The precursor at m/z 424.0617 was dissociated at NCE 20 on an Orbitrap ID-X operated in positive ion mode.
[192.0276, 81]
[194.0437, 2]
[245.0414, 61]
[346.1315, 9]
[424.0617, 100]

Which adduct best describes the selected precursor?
[M+H]+
Anyone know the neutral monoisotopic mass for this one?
423.0545
Best-fit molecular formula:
C18H18FN3O2S3
Peak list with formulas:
245.0414 C9H13N2O2S2+; 192.0276 C10H7FNS+
Output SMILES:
O=S(=O)(c1cccs1)N1CCN(Cc2nc(-c3ccc(F)cc3)cs2)CC1
